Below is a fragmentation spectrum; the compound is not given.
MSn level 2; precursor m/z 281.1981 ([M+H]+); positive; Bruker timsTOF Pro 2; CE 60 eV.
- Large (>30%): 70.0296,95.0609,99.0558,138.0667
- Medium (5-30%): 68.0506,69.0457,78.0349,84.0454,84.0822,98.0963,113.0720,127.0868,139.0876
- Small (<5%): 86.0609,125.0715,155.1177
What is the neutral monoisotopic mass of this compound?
280.1899
MS2 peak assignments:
138.0667 C6H8N3O+, 127.0868 C6H11N2O+, 113.0720 C5H9N2O+, 99.0558 C4H7N2O+, 95.0609 C5H7N2+, 70.0296 C3H4NO+, 69.0457 C3H5N2+, 68.0506 C4H6N+
Annotate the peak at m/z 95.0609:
C5H7N2+
What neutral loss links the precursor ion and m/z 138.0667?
C8H17NO
Assigned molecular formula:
C14H24N4O2
Suggested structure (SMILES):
C(C)(C)C1CN(C(=O)NCCn2cccn2)CCCO1
